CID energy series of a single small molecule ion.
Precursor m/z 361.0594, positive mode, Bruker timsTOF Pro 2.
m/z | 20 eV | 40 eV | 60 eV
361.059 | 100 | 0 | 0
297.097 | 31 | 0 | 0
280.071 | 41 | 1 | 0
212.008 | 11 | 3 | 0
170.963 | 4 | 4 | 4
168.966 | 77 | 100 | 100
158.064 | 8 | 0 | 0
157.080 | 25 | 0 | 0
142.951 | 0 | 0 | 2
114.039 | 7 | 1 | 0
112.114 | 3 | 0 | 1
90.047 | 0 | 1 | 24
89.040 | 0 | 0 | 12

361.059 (C14H22BrN2O2S+) rules the low-energy spectrum, and 168.966 (C7H6Br+) rules the high-energy one.
Question: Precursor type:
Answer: [M+H]+
Question: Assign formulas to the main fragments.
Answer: 168.966 C7H6Br+; 157.080 C7H13N2S+; 90.047 C7H6+; 89.040 C7H5+
Question: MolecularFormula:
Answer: C14H21BrN2O2S
Question: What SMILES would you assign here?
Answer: CC(N)C1CCCN(S(=O)(=O)Cc2ccc(Br)cc2)C1
